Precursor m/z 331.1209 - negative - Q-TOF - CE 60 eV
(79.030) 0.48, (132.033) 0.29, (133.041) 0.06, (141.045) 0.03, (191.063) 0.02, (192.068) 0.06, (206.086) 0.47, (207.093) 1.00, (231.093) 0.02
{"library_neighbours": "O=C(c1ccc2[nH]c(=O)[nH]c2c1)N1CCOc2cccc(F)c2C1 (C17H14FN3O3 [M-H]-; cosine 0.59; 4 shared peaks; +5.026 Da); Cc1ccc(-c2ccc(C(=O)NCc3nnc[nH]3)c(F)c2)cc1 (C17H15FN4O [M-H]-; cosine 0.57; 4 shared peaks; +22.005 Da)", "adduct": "[M-H]-", "formula": "C19H16N4O2", "precursor_ion": "C19H15N4O2-", "smiles": "Cc1ccc(C(=O)Nc2ccccc2NC(=O)c2ccnnc2)cc1", "name": "N-[2-(4-methylbenzamido)phenyl]pyridazine-4-carboxamide"}
